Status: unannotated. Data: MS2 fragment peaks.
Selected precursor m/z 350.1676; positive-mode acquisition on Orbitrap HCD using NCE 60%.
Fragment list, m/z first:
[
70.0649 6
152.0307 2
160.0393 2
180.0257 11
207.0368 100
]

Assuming [M+H]+, subtracting the adduct gives 350.1676 - 1.0073 = 349.1603 Da for the neutral.
Candidates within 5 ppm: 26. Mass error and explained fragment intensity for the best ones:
C18H21F2N3O2 +0.4 ppm, 100%
C12H23N5O7 +1.6 ppm, 98%
C13H19N9O3 -2.2 ppm, 98%
Fragment-based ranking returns C18H21F2N3O2; error = +0.4 ppm, RDBE = 9.
My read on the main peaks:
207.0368 C10H5F2N2O+, loss of C8H17NO
70.0649 C4H8N+, loss of C14H14F2N2O2
Pretty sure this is 1-[1-tert-butyl-3-(2,4-difluorophenyl)-1H-pyrazole-4-carbonyl]-3-methylazetidin-3-ol, C18H21F2N3O2, SMILES c1(F)ccc(-c2nn(C(C)(C)C)cc2C(=O)N2CC(C)(O)C2)c(F)c1.
